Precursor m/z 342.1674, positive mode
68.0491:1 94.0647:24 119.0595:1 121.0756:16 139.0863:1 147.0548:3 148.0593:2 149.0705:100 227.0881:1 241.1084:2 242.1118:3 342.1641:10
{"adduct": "[M]+", "formula": "C18H22N4O3", "fragments": "149.0705 C8H9N2O+; 121.0756 C7H9N2+; 94.0647 C6H8N+", "smiles": "C(C)OC(=O)CCN(C(=O)c1ccc(NC)c(N)c1)c1ccccn1", "instrument": "Orbitrap ID-X", "collision_energy": "stepped or merged NCE 20/30/60"}
